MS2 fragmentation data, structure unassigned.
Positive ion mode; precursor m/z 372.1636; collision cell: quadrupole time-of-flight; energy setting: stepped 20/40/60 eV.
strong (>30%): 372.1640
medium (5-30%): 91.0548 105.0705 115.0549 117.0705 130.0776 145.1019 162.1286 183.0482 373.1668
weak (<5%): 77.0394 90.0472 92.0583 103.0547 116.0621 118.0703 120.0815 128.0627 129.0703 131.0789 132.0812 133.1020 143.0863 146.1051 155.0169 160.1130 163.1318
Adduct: [M+H]+
Formula: C21H25NO3S
Smiles: CCC1Cc2ccccc2CN1C(=O)Cc1cccc(S(=O)(=O)CC)c1
